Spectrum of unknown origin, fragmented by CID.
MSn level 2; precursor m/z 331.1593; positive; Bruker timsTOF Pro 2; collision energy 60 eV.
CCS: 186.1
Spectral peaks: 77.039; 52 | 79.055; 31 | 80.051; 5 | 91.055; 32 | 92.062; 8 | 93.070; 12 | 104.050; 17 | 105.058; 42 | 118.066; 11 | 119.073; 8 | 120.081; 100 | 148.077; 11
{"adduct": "[M+H]+", "formula": "C17H22N4OS", "smiles": "s1c(C2CCNCC2)cnc1NC(=O)c1cccc(N(C)C)c1"}
